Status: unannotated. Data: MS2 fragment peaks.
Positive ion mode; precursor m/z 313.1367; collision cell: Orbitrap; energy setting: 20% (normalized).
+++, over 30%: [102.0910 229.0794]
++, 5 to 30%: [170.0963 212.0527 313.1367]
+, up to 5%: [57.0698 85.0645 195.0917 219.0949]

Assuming [M+H]+, what neutral mass results? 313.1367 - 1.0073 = 312.1294 Da.
Considering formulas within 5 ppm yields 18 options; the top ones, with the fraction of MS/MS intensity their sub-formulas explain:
C10H16N8O4 -0.1 ppm, 88%
C8H18F2N8OS +0.6 ppm, 99%
C18H20N2OS -0.7 ppm, 100%
C12H19F3N2O4 -0.9 ppm, 88%
C9H20N4O8 +4.2 ppm, 88%
Top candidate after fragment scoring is C18H20N2OS at -0.7 ppm with RDBE 10.
With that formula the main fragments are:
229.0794 C13H13N2S+, loss of C5H8O
212.0527 C13H10NS+, loss of C5H11NO
170.0963 C12H12N+, loss of C6H9NOS
102.0910 C5H12NO+, loss of C13H9NS
Identified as N-(1,2-dihydroacenaphthylen-5-ylcarbamothioyl)-3-methylbutanamide (C18H20N2OS); SMILES: CC(C)CC(=O)NC(=S)Nc1ccc2c3c(cccc13)CC2
